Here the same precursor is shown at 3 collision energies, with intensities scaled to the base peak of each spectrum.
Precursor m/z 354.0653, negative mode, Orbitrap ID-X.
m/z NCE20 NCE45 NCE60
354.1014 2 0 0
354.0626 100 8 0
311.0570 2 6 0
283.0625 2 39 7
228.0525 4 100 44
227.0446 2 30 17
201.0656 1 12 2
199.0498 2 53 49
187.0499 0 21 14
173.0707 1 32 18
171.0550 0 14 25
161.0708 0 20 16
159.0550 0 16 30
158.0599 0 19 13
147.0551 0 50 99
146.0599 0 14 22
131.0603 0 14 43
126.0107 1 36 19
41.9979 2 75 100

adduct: [M-H]-
formula: C18H14ClN3O3
smiles: Cc1cc(C)c2c3c(oc2n1)C(=O)N(c1cccc(Cl)c1)CC(=O)N3
